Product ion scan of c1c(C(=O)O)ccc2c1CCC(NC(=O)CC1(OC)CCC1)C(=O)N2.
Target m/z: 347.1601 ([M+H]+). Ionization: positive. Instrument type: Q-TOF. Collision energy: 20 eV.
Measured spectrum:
major, above 30% of base peak: 315.135 [C17H19N2O4+], 221.093 [C11H13N2O3+], 247.072 [C12H11N2O4+]. moderate, 5-30%: 176.071 [C10H10NO2+], 251.134, 95.049 [C6H7O+], 297.123 [C17H17N2O3+], 250.131 [C13H18N2O3+].
